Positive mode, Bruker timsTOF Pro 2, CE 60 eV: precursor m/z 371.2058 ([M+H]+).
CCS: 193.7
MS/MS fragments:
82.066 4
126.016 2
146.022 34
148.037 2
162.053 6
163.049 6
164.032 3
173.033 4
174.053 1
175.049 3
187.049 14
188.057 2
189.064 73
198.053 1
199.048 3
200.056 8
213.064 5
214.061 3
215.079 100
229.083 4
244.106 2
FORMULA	C18H25F3N4O
SMILES	O=C(CN1CCN(c2cc(C(F)(F)F)ccn2)CC1)N1CCCCCC1
